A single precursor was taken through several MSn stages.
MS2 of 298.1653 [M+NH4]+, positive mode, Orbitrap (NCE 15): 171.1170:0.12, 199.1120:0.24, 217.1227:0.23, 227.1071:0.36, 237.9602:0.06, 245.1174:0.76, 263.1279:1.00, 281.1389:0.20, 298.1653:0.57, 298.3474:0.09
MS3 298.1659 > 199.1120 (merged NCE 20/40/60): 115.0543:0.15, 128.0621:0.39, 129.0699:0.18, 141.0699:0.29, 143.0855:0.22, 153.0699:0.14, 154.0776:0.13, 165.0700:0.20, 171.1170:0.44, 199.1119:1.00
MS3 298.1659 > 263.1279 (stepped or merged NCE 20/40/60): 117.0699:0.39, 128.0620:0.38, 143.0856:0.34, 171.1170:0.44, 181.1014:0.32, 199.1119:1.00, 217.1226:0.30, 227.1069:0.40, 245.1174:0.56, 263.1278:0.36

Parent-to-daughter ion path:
C15H24NO5+ -(CH9NO4)-> C14H15O+
C15H24NO5+ -(H5NO)-> C15H19O4+
formula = C15H20O5
class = Terpene lactones
np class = Terpenoids / Sesquiterpenoids
smiles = C=C1C(=O)OC2C1C(O)CC1(C)C(O)CCC(C=O)C21
reported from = Centaurea zuccariniana
